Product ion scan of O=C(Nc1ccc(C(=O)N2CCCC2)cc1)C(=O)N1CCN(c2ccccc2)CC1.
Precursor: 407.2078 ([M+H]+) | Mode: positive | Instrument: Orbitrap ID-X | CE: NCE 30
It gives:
s, over 30%: 217.098,189.103. m, 5 to 30%: 336.135,407.208,146.024,163.123. w, up to 5%: 120.081,364.166,120.044,146.097,161.107,148.076,98.060.
